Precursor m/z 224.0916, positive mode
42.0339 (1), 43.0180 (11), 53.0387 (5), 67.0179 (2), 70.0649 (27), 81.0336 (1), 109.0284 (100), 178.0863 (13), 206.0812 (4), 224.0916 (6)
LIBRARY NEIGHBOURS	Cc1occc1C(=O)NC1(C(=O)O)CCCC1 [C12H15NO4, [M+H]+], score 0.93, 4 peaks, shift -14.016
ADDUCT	[M+H]+
CANDIDATE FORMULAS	C9H15F2NOS (+0.4 ppm), C11H13NO4 (-0.6 ppm), C6H14ClN5O2 (+3.2 ppm)
FORMULA	C11H13NO4
PRECURSOR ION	C11H14NO4+
FRAGMENTS	178.0863 C10H12NO2+; 109.0284 C6H5O2+; 70.0649 C4H8N+
SMILES	Cc1occc1C(=O)NC1(C(=O)O)CCC1
INSTRUMENT	Orbitrap ID-X
COLLISION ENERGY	merged NCE 15/20/60
